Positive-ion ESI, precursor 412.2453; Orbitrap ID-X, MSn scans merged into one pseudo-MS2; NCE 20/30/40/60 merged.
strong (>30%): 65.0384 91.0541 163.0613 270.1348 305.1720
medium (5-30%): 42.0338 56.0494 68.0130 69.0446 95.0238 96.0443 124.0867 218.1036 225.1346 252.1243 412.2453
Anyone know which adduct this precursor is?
[M+H]+
What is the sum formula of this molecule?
C21H29N7O2
Peak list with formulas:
305.1720 C14H21N6O2+; 270.1348 C14H16N5O+; 163.0613 C7H7N4O+
Structure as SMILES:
CC(C)NC(=O)CN1CCN(c2ncc(C(=O)NCc3ccccc3)c(N)n2)CC1
What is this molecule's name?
4-AMINO-N-BENZYL-2-(4-{[(PROPAN-2-YL)CARBAMOYL]METHYL}PIPERAZIN-1-YL)PYRIMIDINE-5-CARBOXAMIDE
